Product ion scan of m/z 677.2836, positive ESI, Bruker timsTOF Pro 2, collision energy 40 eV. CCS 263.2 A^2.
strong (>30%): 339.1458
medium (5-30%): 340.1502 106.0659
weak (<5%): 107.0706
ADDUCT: [2M+H]+
NEUTRAL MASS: 338.1379
FORMULA: C18H18N4O3
SMILES: CCn1c(=O)[nH]c2cc(C(=O)NCCc3ccncc3)ccc2c1=O
